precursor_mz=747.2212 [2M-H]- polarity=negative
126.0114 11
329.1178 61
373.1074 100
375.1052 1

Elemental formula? C18H19ClN4O3
What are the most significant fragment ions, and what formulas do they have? 373.1074 C18H18ClN4O3-, 329.1178 C17H18ClN4O-, 126.0114 C6H5ClN-
Please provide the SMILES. O=C(CN1CCN(c2cccc(C(=O)O)n2)CC1)Nc1ccc(Cl)cc1
Instrument: Bruker timsTOF Pro 2
CE: 20/40/60 eV combined
CCS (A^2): 269.1
